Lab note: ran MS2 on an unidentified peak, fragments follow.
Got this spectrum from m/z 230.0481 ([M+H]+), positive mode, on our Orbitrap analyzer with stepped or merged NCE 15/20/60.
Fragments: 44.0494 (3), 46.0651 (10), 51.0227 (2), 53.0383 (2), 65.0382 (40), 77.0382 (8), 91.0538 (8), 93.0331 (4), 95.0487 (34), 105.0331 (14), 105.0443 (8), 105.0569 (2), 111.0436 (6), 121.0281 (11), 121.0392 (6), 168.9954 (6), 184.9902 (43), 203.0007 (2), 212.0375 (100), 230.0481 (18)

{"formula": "C9H11NO4S", "smiles": "CN(C)S(=O)(=O)c1ccccc1C(=O)O"}
